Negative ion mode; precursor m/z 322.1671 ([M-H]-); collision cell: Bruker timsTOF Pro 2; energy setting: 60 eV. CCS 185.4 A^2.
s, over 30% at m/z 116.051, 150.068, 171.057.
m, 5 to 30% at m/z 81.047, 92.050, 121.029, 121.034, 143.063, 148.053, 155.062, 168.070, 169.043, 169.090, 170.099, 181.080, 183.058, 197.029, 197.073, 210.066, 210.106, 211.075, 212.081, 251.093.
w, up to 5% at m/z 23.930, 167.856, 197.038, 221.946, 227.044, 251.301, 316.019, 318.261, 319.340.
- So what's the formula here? C18H21N5O
- What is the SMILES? CCCc1c(NC(=O)c2ccnn2C)cnn1-c1cccc(C)c1
- Compound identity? 1-methyl-N-[1-(3-methylphenyl)-5-propyl-1H-pyrazol-4-yl]-1H-pyrazole-5-carboxamide
